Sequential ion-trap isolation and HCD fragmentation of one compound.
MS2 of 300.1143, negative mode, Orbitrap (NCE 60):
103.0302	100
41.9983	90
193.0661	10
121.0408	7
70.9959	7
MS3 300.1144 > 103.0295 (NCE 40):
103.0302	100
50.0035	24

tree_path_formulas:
C19H14N3O- -(C13H11NO)-> C6H3N2-
adduct	[M-H]-
formula	C19H15N3O
smiles	O=C(NN=Cc1ccc2c3c(cccc13)CC2)c1cccnc1
